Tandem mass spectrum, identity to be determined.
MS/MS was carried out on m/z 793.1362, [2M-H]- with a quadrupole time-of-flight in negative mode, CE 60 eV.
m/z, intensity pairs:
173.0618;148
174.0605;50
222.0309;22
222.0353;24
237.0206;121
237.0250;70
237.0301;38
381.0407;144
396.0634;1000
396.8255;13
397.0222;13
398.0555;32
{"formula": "C17H14F3N3O3S", "smiles": "COc1ccc(-c2nc(S(=O)(=O)Cc3ccc(C(F)(F)F)cc3)n[nH]2)cc1"}
